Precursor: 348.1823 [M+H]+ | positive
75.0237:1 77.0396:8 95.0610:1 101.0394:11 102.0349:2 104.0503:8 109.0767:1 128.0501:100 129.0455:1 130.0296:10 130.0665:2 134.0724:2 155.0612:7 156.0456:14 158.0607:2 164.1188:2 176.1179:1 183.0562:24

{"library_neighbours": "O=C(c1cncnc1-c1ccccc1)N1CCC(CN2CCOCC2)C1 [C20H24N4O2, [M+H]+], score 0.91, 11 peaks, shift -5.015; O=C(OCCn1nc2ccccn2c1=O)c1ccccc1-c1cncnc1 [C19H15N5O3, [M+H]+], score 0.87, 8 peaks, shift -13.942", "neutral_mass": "347.1746", "candidate_formulas": "C20H21N5O (+1.2 ppm), C16H26FNO6 (+1.8 ppm), C14H26ClN5O3 (+7.5 ppm); 40 CHNOPSFCl formulas within 10 ppm", "formula": "C20H21N5O", "fragments": "183.0562 C11H7N2O+, 155.0612 C10H7N2+, 104.0503 C7H6N+, 77.0396 C6H5+", "smiles": "c1ccc(-c2ncncc2C(=O)N2CCCC(c3cc(C)n[nH]3)C2)cc1", "instrument": "Bruker timsTOF Pro 2", "collision_energy": "60 eV", "ccs": "179.9"}
